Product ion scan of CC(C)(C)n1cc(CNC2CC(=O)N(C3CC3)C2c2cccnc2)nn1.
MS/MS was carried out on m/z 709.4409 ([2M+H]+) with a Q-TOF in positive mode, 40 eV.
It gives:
strong (>30%): 355.225 [C19H27N6O+] 299.162 [C15H19N6O+]
medium (5-30%): 201.103 [C12H13N2O+] 155.130 [C7H15N4+] 218.129 [C12H16N3O+] 110.097 271.156
weak (<5%): 138.103 [C7H12N3+]
Ion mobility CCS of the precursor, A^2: 269.1
